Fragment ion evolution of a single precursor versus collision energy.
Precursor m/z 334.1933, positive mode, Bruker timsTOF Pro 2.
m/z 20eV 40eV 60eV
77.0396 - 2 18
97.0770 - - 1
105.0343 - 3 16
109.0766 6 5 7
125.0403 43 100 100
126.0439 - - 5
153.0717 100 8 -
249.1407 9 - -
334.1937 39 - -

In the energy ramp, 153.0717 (C9H10FO+) starts as the base peak and 125.0403 (C7H6FO+) ends as it.
Fragmented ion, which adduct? [M+H]+. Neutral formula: C18H24FN3O2. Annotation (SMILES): CCOc1ccc(CNC2CCOC2c2cnn(C)c2C)cc1F. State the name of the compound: (2R,3S)-2-(1,5-dimethyl-1H-pyrazol-4-yl)-N-[(4-ethoxy-3-fluorophenyl)methyl]oxolan-3-amine.
